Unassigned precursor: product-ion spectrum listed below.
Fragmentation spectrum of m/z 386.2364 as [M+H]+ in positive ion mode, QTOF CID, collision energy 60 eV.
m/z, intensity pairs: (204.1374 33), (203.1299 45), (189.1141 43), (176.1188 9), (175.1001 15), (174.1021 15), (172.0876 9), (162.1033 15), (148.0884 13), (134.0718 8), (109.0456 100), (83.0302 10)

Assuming [M+H]+, what neutral mass results? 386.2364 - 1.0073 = 385.2291 Da.
formula_candidates=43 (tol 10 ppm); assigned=C21H28FN5O; error=+3.5 ppm; rdbe=10
Identify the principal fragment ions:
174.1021 C10H12N3+, loss of C11H17FN2O
134.0718 C7H8N3+, loss of C14H21FN2O
109.0456 C7H6F+, loss of C14H23N5O; fluorobenzyl
Structural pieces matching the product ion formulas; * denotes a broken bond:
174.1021 *c1nc(C)c(C)c(N2CCC(*)C2)n1
109.0456 *Cc1cccc(F)c1
The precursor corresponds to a C21H28FN5O species with structure Cc1nc(C(=O)N(C)Cc2cccc(F)c2)nc(N2CCC(N(C)C)C2)c1C.
